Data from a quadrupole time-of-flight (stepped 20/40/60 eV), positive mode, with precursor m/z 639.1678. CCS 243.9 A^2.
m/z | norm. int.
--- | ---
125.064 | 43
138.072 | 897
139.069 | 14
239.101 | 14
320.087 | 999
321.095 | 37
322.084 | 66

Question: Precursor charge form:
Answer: [2M+H]+
Question: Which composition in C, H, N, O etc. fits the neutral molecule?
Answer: C15H14FN3O2S
Question: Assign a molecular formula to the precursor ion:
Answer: C30H29F2N6O4S2+
Question: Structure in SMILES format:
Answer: CN(CC1=Nc2ccccc2S(=O)(=O)N1)c1ccc(F)cc1
